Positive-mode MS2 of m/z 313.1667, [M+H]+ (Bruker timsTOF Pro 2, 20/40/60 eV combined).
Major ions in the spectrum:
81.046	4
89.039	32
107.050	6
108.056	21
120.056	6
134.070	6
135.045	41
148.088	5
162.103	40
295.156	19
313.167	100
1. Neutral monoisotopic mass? 312.1586
2. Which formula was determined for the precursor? C17H21N4O2+
3. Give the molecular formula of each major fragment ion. 295.156 C17H19N4O+, 162.103 C9H12N3+, 135.045 C8H7O2+, 108.056 C5H6N3+, 89.039 C7H5+
4. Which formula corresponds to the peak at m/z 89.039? C7H5+
5. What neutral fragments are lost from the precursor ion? H2O (water) to 295.156
6. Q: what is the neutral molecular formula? C17H20N4O2
7. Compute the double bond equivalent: 10
8. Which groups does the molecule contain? amide; alcohol; benzene ring; pyrrolidine
9. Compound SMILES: O=C(NCC1CCCN1c1cccnn1)c1cccc(CO)c1
